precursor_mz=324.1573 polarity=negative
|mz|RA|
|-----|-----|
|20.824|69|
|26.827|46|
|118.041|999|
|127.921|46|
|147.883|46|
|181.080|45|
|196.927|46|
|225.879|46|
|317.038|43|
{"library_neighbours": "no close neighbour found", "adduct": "[M-H]-", "formula": "C16H19N7O", "groups": "nitrile, urea, pyridine, piperazine, pyrazole", "smiles": "c1cc(C#N)cnc1N1CCN(C(=O)Nc2cnn(CC)c2)CC1", "instrument": "Bruker timsTOF Pro 2", "collision_energy": "60 eV", "ccs": "207.3"}
